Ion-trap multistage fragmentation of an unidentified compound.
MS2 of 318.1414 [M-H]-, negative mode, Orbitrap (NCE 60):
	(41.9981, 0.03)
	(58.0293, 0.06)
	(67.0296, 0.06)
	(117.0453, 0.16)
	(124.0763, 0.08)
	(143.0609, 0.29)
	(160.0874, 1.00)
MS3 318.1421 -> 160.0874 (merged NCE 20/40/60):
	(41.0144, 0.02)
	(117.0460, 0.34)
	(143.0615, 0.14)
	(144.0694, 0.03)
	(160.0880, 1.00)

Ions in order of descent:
C17H18F2N3O- -(C8H8F2O)-> C9H10N3-
formula	C17H19F2N3O
smiles	CC(NC(=O)CC1C=CCC1)c1nc2ccccc2n1C(F)F
